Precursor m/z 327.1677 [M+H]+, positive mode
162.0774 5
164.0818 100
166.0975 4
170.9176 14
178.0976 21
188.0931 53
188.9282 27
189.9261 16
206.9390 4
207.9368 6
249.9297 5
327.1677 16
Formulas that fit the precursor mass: C15H18N8O (+0.2 ppm), C7H19F5N8O (+0.7 ppm), C16H32Cl2S (+0.8 ppm), C19H25ClF2 (-2.6 ppm); 20 CHNOPSFCl formulas within 5 ppm
What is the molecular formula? C15H18N8O
Top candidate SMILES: Cc1nnc2ccc(N3CC(N(C)c4nccn(C)c4=O)C3)nn12
Instrument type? Orbitrap ID-X
Collision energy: NCE 30
